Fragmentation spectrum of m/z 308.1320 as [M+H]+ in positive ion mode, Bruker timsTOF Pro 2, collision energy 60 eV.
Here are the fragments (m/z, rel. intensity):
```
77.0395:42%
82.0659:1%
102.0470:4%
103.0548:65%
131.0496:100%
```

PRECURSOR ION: C16H22NO3S+
FRAGMENTS: 131.0496 C9H7O+, 103.0548 C8H7+, 102.0470 C8H6+, 77.0395 C6H5+
DIAGNOSTIC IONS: 77.0395 = phenyl
FORMULA: C16H21NO3S
RDBE: 7
SMILES: CCS(=O)(=O)C1CCN(Cc2coc3ccccc23)CC1
